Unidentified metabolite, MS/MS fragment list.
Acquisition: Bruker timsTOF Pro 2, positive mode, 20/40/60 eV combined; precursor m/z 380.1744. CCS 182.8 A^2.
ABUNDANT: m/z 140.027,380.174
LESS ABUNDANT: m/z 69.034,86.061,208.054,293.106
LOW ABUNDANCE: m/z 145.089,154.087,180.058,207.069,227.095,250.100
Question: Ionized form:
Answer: [M+H]+
Question: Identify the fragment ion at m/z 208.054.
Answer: C11H11ClNO+
Question: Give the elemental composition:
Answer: C19H26ClN3O3
Question: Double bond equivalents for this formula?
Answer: 8
Question: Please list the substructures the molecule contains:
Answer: amide, tertiary amine, benzene ring, morpholine, aryl chloride
Question: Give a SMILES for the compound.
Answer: O=C(CCCNC(=O)C1CC1)Nc1ccc(Cl)c(CN2CCOCC2)c1
